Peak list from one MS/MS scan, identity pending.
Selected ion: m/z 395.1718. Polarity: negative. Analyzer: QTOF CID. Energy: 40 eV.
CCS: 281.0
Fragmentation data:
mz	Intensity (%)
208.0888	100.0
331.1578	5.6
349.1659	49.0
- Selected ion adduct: [M+HCOO]-
- From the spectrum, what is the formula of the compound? C20H22N4O2
- Best-matching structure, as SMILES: O=C(NC1CCC(O)CC1)c1cnc2c(cnn2Cc2ccccc2)c1
